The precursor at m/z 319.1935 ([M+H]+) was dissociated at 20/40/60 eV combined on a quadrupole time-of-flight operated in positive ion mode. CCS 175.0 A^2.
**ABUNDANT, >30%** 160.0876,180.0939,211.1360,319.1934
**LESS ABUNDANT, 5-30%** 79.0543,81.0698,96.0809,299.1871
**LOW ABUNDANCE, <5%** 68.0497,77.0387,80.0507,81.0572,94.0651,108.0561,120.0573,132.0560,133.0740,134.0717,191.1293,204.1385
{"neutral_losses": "FH (hydrogen fluoride) to 299.1871", "formula": "C17H23FN4O", "smiles": "CN(CC1CC(F)CN1c1cccnn1)C(=O)C1CC=CCC1"}
